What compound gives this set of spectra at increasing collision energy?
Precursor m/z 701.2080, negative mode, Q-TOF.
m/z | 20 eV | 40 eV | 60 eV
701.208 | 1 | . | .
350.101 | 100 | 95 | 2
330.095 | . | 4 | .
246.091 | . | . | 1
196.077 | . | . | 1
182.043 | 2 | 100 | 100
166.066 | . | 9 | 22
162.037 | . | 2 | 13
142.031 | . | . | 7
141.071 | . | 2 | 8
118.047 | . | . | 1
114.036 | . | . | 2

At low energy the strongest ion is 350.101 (C18H15F3NO3-), but at high energy 182.043 (C6H7F3NO2-) outgrows it.
1. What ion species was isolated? [2M-H]-
2. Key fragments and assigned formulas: 350.101 C18H15F3NO3-, 182.043 C6H7F3NO2-, 166.066 C12H8N-, 162.037 C6H6F2NO2-
3. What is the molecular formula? C18H16F3NO3
4. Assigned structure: O=C(O)C1CN(C(=O)Cc2cccc3ccccc23)CC1C(F)(F)F
5. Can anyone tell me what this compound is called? (3S,4S)-1-[2-(naphthalen-1-yl)acetyl]-4-(trifluoromethyl)pyrrolidine-3-carboxylic acid
